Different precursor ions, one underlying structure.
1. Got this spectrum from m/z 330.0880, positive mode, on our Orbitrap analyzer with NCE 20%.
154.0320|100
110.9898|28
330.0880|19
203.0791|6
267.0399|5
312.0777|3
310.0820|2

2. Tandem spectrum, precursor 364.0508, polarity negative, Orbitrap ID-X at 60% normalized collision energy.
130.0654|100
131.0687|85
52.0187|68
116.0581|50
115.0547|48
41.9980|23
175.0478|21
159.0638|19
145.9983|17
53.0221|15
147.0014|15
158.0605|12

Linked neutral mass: 329.0807 from 330.0880 as [M+H]+; 329.0814 from 364.0508 as [M+Cl]-
Question: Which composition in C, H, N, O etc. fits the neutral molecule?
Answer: C14H14F3N3OS
Question: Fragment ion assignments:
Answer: from the [M+Cl]- precursor, 52.0187 C3H2N-; 41.9980 CNO-
Question: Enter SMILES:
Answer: O=C(NCCn1nc(C(F)(F)F)cc1C1CC1)c1ccsc1
